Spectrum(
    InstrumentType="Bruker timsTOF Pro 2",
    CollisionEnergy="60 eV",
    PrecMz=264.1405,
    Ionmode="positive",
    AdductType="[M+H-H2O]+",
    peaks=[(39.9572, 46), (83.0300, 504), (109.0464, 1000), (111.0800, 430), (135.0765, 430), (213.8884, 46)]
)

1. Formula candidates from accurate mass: C15H20FNO3 (+3.8 ppm), C12H25Cl2N3 (+4.4 ppm), C18H19NO2 (+7.9 ppm), C8H17F2N7O2 (+9.3 ppm); 16 CHNOPSFCl formulas within 10 ppm
2. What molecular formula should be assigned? C15H20FNO3
3. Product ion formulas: 111.0800 C7H11O+, 109.0464 C7H6F+
4. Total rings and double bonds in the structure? 6
5. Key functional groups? carboxylic acid; amide; benzene ring; aryl fluoride
6. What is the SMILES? CCC(CC)(CC(=O)O)NC(=O)c1ccc(F)cc1C
7. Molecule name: 3-ethyl-3-[(4-fluoro-2-methylphenyl)formamido]pentanoic acid
